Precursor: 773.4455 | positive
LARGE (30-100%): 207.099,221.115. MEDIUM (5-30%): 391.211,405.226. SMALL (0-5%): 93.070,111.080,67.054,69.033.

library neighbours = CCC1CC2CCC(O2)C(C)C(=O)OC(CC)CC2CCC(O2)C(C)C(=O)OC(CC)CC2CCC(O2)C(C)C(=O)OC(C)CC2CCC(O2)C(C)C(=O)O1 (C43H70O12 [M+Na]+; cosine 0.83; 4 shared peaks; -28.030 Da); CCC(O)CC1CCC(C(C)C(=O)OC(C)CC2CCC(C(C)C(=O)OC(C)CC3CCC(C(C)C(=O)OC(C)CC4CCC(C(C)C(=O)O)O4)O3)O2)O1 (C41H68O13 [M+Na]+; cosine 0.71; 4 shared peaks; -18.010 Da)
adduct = [M+Na]+
formula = C41H66O12
class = Phenylpropanoids and polyketides / Macrolides and analogues
smiles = CCC1CC2CCC(O2)C(C)C(=O)OC(C)CC2CCC(O2)C(C)C(=O)OC(C)CC2CCC(O2)C(C)C(=O)OC(C)CC2CCC(O2)C(C)C(=O)O1
name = Monactin
reported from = Streptomyces griseus, Streptomyces globisporus, Streptomyces araujoniae
instrument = Orbitrap ID-X
collision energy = NCE 60
